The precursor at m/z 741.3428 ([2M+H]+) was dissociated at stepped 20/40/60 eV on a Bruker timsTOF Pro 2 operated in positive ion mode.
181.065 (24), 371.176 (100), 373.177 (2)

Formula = C24H22N2O2
Smiles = Cc1cc(NC(=O)c2ccccc2-c2ccccc2)ccc1N1CCCC1=O
